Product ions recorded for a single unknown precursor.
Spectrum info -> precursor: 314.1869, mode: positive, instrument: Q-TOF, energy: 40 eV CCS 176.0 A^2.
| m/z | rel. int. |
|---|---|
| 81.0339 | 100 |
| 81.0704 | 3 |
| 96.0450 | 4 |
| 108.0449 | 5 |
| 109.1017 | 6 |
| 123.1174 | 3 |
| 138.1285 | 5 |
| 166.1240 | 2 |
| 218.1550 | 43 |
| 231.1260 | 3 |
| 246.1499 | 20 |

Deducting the [M+H]+ adduct from the precursor gives 314.1869 - 1.0073 = 313.1796 Da.
My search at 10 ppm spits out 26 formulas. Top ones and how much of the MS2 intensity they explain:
C15H24FN3O3 -1.7 ppm, 88%
C18H23N3O2 +1.9 ppm, 100%
C16H28NO3P -3.4 ppm, 88%
C11H20FN9O +6.8 ppm, 88%
C18H23N3O2 (+1.9 ppm, RDBE 9) gives the best fit to the product ions.
Annotated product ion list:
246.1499 C15H20NO2+, loss of C3H4N2
218.1550 C14H20NO+, loss of C4H4N2O
138.1285 C9H16N+, loss of C9H8N2O2
109.1017 C8H13+, loss of C10H11N3O2
108.0449 C6H6NO+, loss of C12H18N2O
96.0450 C5H6NO+, loss of C13H18N2O
81.0339 C5H5O+, loss of C13H19N3O
Which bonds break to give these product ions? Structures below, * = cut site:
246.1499 *Cc1ccc(C(=O)N2CC(C)(C)C3CCCC32)o1
138.1285 *N1CC(C)(C)C2CCCC21
109.1017 *C1CCCC1C(*)(C)C
81.0339 *Cc1ccc(*)o1
Best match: CC1(C)CN(C(=O)c2ccc(Cn3cccn3)o2)C2CCCC21 [C18H23N3O2]
Configuration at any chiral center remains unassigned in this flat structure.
